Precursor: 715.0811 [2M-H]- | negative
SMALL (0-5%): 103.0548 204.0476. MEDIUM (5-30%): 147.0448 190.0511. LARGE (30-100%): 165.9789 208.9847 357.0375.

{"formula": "C17H14N2O3S2", "precursor_ion": "C34H27N4O6S4-", "fragments": "357.0375 C17H13N2O3S2-, 208.9847 C8H5N2OS2-, 165.9789 C7H4NS2-", "groups": "carboxylic acid; amide; benzene ring; thiophene; thiazole", "smiles": "O=C(O)CC(NC(=O)c1cnc(-c2ccsc2)s1)c1ccccc1", "instrument": "Bruker timsTOF Pro 2", "collision_energy": "60 eV", "ccs": "247.8"}
